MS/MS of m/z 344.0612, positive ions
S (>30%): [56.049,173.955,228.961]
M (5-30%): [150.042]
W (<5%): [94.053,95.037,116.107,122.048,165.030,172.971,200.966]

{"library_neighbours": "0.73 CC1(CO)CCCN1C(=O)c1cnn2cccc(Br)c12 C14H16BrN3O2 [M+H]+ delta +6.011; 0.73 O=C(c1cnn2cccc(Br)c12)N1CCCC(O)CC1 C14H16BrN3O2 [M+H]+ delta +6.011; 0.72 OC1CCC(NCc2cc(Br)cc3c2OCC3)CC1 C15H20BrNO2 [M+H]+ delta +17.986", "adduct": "[M+H]+", "formula": "C13H18BrN3O3", "smiles": "c1c(NC(=O)N2CC(OC(C)C)C2)c(=O)c(Br)cn1C", "name": "N-(5-bromo-1-methyl-4-oxo-1,4-dihydropyridin-3-yl)-3-(propan-2-yloxy)azetidine-1-carboxamide", "instrument": "Orbitrap ID-X", "collision_energy": "NCE 60%"}
